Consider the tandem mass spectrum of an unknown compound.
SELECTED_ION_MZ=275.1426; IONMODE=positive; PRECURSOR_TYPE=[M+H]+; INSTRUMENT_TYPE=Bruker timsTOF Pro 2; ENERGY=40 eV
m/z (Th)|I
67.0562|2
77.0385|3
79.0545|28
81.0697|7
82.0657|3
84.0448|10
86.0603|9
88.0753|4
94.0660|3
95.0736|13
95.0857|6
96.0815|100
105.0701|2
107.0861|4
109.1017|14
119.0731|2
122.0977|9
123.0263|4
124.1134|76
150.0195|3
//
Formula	C12H22N2O3S
Smiles	O=S(=O)(N1CCOCC1)N1CCCC2CCCC21
